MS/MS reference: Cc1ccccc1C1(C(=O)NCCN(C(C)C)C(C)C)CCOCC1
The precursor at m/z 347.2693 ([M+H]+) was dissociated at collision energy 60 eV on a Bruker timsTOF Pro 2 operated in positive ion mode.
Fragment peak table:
Strong [>30%]: m/z 91.055 [C7H7+] 105.071 [C8H9+] 117.071 [C9H9+] 119.087 [C9H11+] 131.087 [C10H11+] 142.079 [C11H10+] 145.102 [C11H13+]
Medium [5-30%]: m/z 72.045 [C3H6NO+] 83.049 [C5H7O+] 103.055 [C8H7+] 115.055 [C9H7+] 124.076 [C7H10NO+] 129.071 [C10H9+] 130.078 [C10H10+] 141.071 [C11H9+] 157.102 [C12H13+]
